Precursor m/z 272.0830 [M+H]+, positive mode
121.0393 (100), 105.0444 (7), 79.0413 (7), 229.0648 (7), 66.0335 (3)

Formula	C14H10FN3O2
Smiles	c1(-c2noc(-c3cccc(OC)c3F)n2)ccncc1
Instrument	Orbitrap ID-X
Collision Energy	NCE 60%
